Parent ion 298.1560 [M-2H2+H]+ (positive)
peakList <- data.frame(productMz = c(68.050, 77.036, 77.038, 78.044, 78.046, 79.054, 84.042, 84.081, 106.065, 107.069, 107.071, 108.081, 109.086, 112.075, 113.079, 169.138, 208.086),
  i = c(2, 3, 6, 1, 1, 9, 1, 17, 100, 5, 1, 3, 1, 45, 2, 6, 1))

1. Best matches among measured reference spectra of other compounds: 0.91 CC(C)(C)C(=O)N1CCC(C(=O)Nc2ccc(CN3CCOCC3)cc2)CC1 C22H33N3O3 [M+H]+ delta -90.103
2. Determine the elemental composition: C17H23N3O2
3. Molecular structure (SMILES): c1ccccc1NCC(=O)N1CCC(C(=O)NC2CC2)CC1
4. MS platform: Bruker timsTOF Pro 2
5. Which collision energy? 40 eV
